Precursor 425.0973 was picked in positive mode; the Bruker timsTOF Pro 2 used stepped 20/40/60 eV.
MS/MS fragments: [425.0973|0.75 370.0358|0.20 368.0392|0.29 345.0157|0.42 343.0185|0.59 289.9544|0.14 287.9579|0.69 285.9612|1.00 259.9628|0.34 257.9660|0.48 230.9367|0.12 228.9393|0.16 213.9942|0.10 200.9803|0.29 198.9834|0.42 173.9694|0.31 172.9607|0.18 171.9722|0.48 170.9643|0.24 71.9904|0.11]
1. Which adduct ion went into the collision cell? [M+H]+
2. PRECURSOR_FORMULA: C19H23Cl2N4OS+
3. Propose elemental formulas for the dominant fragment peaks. 368.0392 C16H16Cl2N3OS+, 343.0185 C13H13Cl2N4OS+, 285.9612 C10H6Cl2N3OS+, 257.9660 C9H6Cl2N3S+, 228.9393 C8H3Cl2N2S+
4. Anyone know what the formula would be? C19H22Cl2N4OS
5. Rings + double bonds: 10
6. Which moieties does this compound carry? amide; thioether; benzene ring; aryl chloride
7. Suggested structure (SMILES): O=C(CSc1nnc(-c2ccc(Cl)cc2Cl)n1C1CCCCC1)NC1CC1
